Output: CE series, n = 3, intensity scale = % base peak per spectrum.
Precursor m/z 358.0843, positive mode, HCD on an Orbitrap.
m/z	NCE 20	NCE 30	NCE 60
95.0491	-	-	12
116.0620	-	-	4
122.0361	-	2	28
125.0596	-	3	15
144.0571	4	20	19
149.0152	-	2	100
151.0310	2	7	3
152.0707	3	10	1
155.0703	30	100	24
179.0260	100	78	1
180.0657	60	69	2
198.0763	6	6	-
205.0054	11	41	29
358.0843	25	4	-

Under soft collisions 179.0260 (C10H8ClO+) leads; under hard collisions 149.0152 (C9H6Cl+) leads.
1. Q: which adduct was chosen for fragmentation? [M+H]+
2. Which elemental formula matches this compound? C19H16ClNO4
3. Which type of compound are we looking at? Benzene and substituted derivatives / Anilides
4. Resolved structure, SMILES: COc1cc(NC(=O)c2ccc(-c3ccc(Cl)cc3)o2)cc(OC)c1
